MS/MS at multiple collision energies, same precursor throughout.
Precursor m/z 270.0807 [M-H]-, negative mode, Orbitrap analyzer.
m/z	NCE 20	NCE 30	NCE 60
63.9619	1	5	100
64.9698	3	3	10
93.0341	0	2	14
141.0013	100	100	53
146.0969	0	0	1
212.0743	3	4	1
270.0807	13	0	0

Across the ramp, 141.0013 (C6H5O2S-) is the base peak at the low end and 63.9619 (O2S-) at the high end.
{"fragments": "141.0013 C6H5O2S-; 93.0341 C6H5O-; 64.9698 HO2S-; 63.9619 O2S-", "formula": "C12H17NO4S", "smiles": "CC(C)CN(CC(=O)O)S(=O)(=O)c1ccccc1"}
